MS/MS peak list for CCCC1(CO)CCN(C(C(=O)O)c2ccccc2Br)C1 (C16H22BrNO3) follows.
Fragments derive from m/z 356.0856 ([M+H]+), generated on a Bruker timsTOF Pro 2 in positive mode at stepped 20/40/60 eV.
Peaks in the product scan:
134.037 100
356.086 75
310.080 16
126.129 15
144.139 13
78.047 11
168.965 11
96.081 10
106.042 5
142.124 5
Ion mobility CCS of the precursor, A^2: 170.9
